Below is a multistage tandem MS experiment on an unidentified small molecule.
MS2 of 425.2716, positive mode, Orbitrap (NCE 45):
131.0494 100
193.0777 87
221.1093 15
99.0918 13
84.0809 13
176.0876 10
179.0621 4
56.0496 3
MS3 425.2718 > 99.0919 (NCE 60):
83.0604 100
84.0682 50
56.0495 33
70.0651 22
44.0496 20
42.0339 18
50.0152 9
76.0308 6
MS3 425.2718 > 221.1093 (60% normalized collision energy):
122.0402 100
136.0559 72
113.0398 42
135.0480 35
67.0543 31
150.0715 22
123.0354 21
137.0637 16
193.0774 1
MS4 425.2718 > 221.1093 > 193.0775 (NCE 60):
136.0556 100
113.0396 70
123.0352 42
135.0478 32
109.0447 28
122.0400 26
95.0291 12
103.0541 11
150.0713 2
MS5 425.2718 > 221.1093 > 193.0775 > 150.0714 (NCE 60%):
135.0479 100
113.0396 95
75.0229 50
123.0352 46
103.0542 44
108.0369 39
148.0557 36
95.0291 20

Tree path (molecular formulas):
C25H34FN4O+ -(C20H23FN2O)-> C5H11N2+
C25H34FN4O+ -(C13H20N2)-> C12H14FN2O+ -(C2H4)-> C10H10FN2O+ -(CHNO)-> C9H9FN+
1. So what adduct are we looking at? [M+H]+
2. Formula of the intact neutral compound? C25H33FN4O
3. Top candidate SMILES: CC1CN(Cc2ccc(CC(=O)N3CCC(Nc4cccc(F)c4)CC3)cc2)CCN1
4. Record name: Camicinal
